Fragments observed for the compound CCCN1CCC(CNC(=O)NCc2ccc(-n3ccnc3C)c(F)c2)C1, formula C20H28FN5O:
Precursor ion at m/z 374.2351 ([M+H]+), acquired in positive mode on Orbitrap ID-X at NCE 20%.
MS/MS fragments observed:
143.1542 [0.45] C8H19N2+
169.1336 [0.34] C9H17N2O+
206.1089 [0.11] C11H13FN3+
232.0882 [1.00] C12H11FN3O+
374.2349 [0.44] C20H29FN5O+
